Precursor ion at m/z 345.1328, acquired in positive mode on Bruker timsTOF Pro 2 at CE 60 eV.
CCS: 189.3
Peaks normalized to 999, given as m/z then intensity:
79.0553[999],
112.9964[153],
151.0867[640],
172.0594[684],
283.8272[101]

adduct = [M+Na]+
neutral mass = 322.1448
formula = C17H23ClN2O2
fragments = 172.0594 C8H9N2NaO+; 151.0867 C8H11N2O+; 79.0553 C6H7+
smiles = CC1(C)CC(NC(=O)N2CCC(O)C2c2ccc(Cl)cc2)C1
name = rac-(2R,3R)-2-(4-chlorophenyl)-N-(3,3-dimethylcyclobutyl)-3-hydroxypyrrolidine-1-carboxamide
